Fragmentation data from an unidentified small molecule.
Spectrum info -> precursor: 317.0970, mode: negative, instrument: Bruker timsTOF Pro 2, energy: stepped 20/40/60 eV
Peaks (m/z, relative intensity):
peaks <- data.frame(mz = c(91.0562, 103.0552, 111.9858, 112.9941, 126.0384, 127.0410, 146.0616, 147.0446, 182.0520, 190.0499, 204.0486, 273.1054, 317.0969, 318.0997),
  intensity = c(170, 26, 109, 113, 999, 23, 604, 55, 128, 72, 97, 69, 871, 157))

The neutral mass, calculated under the [M-H]- assumption, is 317.0970 + 1.0073 = 318.1043 Da.
Of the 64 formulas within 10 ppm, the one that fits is C16H18N2O3S (+1.5 ppm, RDBE 9).
Working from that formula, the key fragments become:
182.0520 C8H10N2OS-, loss of C8H7O2
146.0616 C9H8NO-, loss of C7H9NO2S
126.0384 C6H8NS-, loss of C10H9NO3
112.9941 C4H3NOS-, loss of C12H14NO2
91.0562 C7H7-, loss of C9H10N2O3S
Portions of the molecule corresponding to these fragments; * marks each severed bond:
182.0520 *C(*)NC(=O)c1cnc(CCC)s1
126.0384 *c1cnc(CCC)s1
112.9941 *C(=O)c1cnc(*)s1
91.0562 *Cc1ccccc1
The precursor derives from (2R)-3-phenyl-2-[(2-propyl-1,3-thiazol-5-yl)formamido]propanoic acid (C16H18N2O3S), SMILES CCCc1ncc(C(=O)NC(Cc2ccccc2)C(=O)O)s1.
